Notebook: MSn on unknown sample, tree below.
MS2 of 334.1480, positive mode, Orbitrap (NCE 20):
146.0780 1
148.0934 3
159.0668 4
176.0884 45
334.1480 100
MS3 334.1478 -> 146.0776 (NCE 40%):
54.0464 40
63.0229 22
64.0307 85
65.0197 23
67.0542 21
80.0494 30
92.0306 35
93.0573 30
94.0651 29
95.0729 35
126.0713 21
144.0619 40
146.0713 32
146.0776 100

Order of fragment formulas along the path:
C16H18F2N5O+ -(C9H8N4O)-> C7H10F2N+
{"adduct": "[M+H]+", "formula": "C16H17F2N5O", "smiles": "FC(F)CN1CCC(c2nc(-c3ccn4cncc4c3)no2)CC1"}
